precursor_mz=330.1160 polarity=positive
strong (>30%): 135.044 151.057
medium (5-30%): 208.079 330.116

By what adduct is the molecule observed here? [M+H]+. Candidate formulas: C18H19NO3S (+0.5 ppm), C11H25ClN3O2PS (-1.9 ppm), C13H20ClN5OS (+3.1 ppm); 28 CHNOPSFCl formulas within 5 ppm. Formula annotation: C18H19NO3S. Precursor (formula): C18H20NO3S+. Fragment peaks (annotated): 208.079 C11H14NOS+; 151.057 C9H11S+; 135.044 C8H7O2+. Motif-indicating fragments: 135.044 = methylenedioxybenzyl or methoxybenzoyl. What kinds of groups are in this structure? amide; benzene ring; thiophene. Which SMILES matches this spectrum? O=C(NCc1ccc2c(c1)OCO2)C1(c2cccs2)CCCC1. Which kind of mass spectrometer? Orbitrap ID-X. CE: NCE 20%.
